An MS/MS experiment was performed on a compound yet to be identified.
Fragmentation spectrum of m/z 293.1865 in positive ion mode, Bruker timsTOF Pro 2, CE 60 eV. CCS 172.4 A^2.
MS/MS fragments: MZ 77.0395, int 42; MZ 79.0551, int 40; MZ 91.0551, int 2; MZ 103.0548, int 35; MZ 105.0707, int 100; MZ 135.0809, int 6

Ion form [M+H]+; neutral M computed as 293.1865 - 1.0073 = 292.1792.
13 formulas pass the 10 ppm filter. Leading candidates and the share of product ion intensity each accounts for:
C16H24N2O3 +1.8 ppm, 100%
C14H21FN6 -6.7 ppm, 100%
C16H24F4 -7.5 ppm, 18%
C14H21FN6 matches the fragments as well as C16H24N2O3; still, the formula is C16H24N2O3 (+1.8 ppm, RDBE 6).
Proposed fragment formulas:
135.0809 C9H11O+, loss of C7H14N2O2
105.0707 C8H9+, loss of C8H16N2O3
103.0548 C8H7+, loss of C8H18N2O3
79.0551 C6H7+, loss of C10H18N2O3
77.0395 C6H5+, loss of C10H20N2O3; phenyl
Pieces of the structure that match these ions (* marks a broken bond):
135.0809 *Cc1ccc(C)cc1OC
105.0707 *Cc1ccc(C)cc1*
103.0548 *Cc1ccc(C)cc1*
Taken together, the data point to 4-(aminomethyl)-N-[(2-methoxy-4-methylphenyl)methyl]oxane-4-carboxamide (C16H24N2O3; COc1cc(C)ccc1CNC(=O)C1(CN)CCOCC1).
